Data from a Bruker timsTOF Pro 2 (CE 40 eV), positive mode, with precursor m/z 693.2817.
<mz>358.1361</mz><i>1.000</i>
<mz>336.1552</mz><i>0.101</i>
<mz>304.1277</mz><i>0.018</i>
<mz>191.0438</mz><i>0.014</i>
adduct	[2M+Na]+
neutral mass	335.1457
formula	C14H20F3N3O3
